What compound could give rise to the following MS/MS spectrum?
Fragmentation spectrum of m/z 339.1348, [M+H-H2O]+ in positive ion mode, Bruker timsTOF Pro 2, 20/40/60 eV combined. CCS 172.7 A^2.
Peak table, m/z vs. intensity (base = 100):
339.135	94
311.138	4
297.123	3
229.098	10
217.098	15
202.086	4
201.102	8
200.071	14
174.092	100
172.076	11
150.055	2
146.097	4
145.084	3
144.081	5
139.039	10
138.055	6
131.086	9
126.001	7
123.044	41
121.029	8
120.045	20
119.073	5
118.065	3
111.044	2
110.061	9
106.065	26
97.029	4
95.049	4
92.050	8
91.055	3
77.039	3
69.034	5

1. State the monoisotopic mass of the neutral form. 356.1372
2. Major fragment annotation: 174.092 C11H12NO+, 123.044 C7H7O2+, 106.065 C7H8N+
3. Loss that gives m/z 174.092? C8H7NO3
4. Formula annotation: C19H20N2O5
5. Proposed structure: Cc1oc(CNC(=O)Cc2ccc(N3CCCC3=O)cc2)cc1C(=O)O
